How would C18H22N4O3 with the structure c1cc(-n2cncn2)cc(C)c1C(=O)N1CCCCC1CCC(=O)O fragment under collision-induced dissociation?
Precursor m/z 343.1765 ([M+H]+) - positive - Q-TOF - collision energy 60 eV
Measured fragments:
| m/z | rel. int. |
|---|---|
| 186.067 | 23 |
| 173.095 | 7 |
| 159.079 | 100 |
| 159.056 | 50 |
| 158.072 | 36 |
| 132.045 | 15 |
| 131.061 | 77 |
| 104.050 | 33 |
| 90.046 | 9 |
| 89.039 | 21 |
| 84.081 | 5 |
| 77.039 | 6 |
CCS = 189.4
